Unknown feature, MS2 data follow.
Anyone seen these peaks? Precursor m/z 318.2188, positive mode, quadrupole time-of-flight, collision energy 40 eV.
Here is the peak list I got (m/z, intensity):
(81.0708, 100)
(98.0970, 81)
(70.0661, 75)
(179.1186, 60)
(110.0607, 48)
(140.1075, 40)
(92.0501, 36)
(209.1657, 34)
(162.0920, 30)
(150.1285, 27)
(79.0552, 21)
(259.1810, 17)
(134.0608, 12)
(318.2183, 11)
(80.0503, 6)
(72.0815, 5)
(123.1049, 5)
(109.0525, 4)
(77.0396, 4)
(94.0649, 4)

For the [M+H]+ case the neutral comes to 318.2188 - 1.0073 = 317.2115 Da.
13 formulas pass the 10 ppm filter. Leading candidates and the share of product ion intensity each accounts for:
C15H28FN3O3 +0.2 ppm, 75%
C18H27N3O2 +3.8 ppm, 100%
C13H28ClN7 +6.5 ppm, 79%
C15H31N3O2S -6.9 ppm, 74%
C11H24FN9O +8.6 ppm, 93%
Highest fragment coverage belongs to C18H27N3O2, which deviates by +3.8 ppm and has RDBE 7.
Interpreting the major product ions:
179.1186 C10H15N2O+, loss of C8H13NO
110.0607 C6H8NO+, loss of C12H20N2O
98.0970 C6H12N+, loss of C12H16N2O2
81.0708 C6H9+, loss of C12H19N3O2
70.0661 C4H8N+, loss of C14H20N2O2
Everything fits c1cnccc1C1OCCCC1NC1CCC(NC(C)=O)CC1, a C18H27N3O2 molecule.
